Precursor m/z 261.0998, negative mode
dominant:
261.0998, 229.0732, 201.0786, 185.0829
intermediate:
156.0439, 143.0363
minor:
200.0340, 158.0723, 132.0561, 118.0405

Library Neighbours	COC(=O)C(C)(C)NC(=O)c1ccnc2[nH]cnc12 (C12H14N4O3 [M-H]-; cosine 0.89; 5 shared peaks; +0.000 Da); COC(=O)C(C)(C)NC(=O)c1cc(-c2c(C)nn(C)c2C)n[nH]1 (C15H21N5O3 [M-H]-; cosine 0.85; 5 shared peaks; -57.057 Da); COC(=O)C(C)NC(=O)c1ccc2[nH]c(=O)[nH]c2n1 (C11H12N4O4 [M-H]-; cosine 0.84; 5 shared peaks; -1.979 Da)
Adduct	[M-H]-
Neutral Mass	262.1066
Formula	C12H14N4O3
Fragments	229.0732 C11H9N4O2-, 201.0786 C10H9N4O-, 185.0829 C10H9N4-, 143.0363 C7H3N4-, 118.0405 C6H4N3-
Smiles	CCC(NC(=O)c1ccnc2[nH]cnc12)C(=O)OC
Name	methyl 2-({3H-imidazo[4,5-b]pyridin-7-yl}formamido)butanoate
Instrument	Bruker timsTOF Pro 2
Collision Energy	20 eV
Ccs	160.7
